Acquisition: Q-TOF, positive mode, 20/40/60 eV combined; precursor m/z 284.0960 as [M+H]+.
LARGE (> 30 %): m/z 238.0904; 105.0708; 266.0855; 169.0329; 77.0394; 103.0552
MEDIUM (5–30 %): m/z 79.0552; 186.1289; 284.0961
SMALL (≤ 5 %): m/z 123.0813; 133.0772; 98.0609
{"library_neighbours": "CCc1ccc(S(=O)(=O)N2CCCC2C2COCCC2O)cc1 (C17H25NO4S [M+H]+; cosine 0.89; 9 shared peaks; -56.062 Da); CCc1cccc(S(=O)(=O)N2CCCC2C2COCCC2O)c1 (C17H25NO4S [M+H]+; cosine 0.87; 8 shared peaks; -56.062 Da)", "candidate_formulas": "C13H17NO4S (+3.2 ppm), C11H20ClFNO2P (-6.0 ppm), C12H20Cl2FNO (-6.6 ppm), C13H18ClN3S (-8.0 ppm); 25 CHNOPSFCl formulas within 10 ppm", "formula": "C13H17NO4S", "precursor_ion": "C13H18NO4S+", "fragments": "266.0855 C13H16NO3S+, 238.0904 C12H16NO2S+, 169.0329 C8H9O2S+, 105.0708 C8H9+, 103.0552 C8H7+, 79.0552 C6H7+, 77.0394 C6H5+", "diagnostic_ions": "77.0394 = phenyl", "smiles": "O=S(=O)(c1cccc(CC)c1)N1CCC(C(=O)O)C1"}
